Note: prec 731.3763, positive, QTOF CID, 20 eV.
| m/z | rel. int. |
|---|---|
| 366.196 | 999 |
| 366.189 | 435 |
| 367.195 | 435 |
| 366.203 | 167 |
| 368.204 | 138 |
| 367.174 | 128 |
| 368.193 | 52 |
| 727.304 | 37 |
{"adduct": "[2M+H]+", "formula": "C20H23N5O2"}
